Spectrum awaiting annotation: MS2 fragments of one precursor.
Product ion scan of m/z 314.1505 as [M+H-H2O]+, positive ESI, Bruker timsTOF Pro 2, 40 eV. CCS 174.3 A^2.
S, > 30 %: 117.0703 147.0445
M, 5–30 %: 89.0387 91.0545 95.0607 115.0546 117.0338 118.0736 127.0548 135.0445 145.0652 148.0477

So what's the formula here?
C17H21N3O4
Translate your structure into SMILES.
CCOc1cc(C(=O)N2CCOC(c3nnc(C)o3)C2)ccc1C
